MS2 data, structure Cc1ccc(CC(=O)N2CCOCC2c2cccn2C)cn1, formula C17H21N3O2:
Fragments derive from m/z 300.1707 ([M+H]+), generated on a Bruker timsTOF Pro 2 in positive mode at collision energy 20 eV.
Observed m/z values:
mz,intensity,formula
86.0605,144,C4H8NO+
106.0655,27,C7H8N+
124.0763,129,C7H10NO+
134.0604,999,C8H8NO+
177.1031,218,C10H13N2O+
219.1133,780,C12H15N2O2+
300.1717,640,C17H22N3O2+
CCS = 169.1
